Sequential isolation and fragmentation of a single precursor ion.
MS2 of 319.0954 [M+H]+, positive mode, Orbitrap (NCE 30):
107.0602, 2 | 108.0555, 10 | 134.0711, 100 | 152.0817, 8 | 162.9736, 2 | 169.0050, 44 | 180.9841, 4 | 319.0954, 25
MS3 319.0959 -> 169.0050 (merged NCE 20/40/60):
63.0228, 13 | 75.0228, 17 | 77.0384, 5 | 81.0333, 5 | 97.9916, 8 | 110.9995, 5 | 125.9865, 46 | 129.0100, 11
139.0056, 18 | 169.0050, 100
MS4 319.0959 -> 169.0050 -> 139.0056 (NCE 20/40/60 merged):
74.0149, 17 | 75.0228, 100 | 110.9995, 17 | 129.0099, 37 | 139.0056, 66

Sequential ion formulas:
C15H16ClN4O2+ -(C7H10N4)-> C8H6ClO2+
1. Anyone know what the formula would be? C15H15ClN4O2
2. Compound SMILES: COc1ccc(Cl)cc1C(=O)NC1CN(c2cnccn2)C1
